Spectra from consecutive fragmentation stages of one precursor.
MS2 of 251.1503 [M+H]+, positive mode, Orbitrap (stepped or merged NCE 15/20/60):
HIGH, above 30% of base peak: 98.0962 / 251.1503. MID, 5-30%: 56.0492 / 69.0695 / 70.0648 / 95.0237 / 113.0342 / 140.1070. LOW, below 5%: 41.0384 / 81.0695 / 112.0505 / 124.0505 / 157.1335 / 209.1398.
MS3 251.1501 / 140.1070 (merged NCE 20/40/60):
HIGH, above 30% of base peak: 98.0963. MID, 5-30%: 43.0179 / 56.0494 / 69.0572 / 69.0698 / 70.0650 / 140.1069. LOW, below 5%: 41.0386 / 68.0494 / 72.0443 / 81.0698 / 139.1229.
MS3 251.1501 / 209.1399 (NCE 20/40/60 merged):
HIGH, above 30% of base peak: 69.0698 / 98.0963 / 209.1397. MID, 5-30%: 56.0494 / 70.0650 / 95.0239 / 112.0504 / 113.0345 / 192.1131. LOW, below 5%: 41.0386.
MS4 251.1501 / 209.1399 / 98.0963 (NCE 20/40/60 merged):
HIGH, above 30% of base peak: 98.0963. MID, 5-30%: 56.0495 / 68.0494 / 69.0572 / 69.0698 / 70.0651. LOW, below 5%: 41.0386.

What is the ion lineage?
C12H19N4O2+, minus C4H5N3O gives C8H14NO+
C12H19N4O2+, minus C2H2O gives C10H17N4O+, minus C4H5N3O gives C6H12N+
Q: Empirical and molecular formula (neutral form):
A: C12H18N4O2
Q: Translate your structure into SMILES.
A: CC(=O)N1CCC(NC(=O)c2cnc[nH]2)C(C)C1
